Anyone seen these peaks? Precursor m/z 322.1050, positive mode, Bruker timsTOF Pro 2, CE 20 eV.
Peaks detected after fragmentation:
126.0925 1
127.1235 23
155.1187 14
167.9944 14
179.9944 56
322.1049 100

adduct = [M+H]+
candidate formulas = C10H22F2NO4PS (+0.6 ppm), C10H14F3N7S (-1.9 ppm), C15H19N3OS2 (+2.4 ppm), C17H20ClNOS (+7.2 ppm), C9H19ClF3N5S (-7.6 ppm); 63 CHNOPSFCl formulas within 10 ppm
formula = C15H19N3OS2
smiles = CN1CCN(Cc2cnc(-c3cccs3)s2)C(C)(C)C1=O
